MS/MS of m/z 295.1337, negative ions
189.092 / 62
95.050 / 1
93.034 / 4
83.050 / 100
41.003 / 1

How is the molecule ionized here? [M-H]-. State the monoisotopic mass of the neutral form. 296.1412. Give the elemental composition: C19H20O3. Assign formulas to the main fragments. 189.092 C12H13O2-, 93.034 C6H5O-, 83.050 C5H7O-. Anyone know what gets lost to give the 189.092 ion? C7H6O. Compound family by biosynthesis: Shikimates and Phenylpropanoids / Diarylheptanoids. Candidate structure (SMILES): O=C(C=CCCc1ccc(O)cc1)CCc1ccc(O)cc1. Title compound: Platyphyllenone. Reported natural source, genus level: Alnus. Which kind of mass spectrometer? Orbitrap ID-X. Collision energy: NCE 30%.
